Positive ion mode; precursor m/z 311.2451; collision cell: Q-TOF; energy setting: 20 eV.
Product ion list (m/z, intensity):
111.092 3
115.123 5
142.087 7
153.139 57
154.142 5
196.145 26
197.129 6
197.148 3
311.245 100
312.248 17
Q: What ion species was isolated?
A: [M+H]+
Q: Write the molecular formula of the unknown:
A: C16H30N4O2
Q: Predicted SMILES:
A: O1C(C)CN(C(=O)N2CC(N3CCN(CC)CC3)C2)CC1C
